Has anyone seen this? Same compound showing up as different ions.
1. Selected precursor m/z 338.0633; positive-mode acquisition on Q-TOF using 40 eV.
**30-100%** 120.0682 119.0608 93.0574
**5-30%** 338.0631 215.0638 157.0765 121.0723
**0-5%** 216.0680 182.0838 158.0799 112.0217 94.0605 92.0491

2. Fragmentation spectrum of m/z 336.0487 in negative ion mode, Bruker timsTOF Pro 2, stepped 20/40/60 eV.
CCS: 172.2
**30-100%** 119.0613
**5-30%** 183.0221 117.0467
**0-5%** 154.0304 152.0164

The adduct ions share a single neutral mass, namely 337.0560 from 338.0633 as [M+H]+; 337.0560 from 336.0487 as [M-H]-.
1. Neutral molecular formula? C14H15N3O3S2
2. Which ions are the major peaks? from the [M+H]+ precursor, 120.0682 C7H8N2+; 119.0608 C7H7N2+; 93.0574 C6H7N+; 92.0491 C6H6N+
3. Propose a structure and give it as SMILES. CC(=O)NCc1ccc(S(=O)(=O)N2CCc3cnccc32)s1
